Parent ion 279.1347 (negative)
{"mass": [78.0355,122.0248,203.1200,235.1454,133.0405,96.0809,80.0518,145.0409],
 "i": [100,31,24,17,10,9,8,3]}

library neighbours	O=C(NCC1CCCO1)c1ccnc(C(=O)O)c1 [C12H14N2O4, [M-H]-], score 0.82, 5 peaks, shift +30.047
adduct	[M-H]-
neutral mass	280.1423
candidate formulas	C14H20N2O4 (-1.2 ppm), C7H17F5N6 (-5.4 ppm), C17H19F3 (-6.8 ppm), C13H25ClO4 (-7.7 ppm), C10H16N8O2 (+8.4 ppm); 18 CHNOPSFCl formulas within 10 ppm
formula	C14H20N2O4
precursor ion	C14H19N2O4-
smiles	COC(CNC(=O)c1ccnc(C(=O)O)c1)C(C)(C)C
instrument	Bruker timsTOF Pro 2
collision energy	40 eV
ccs	178.9
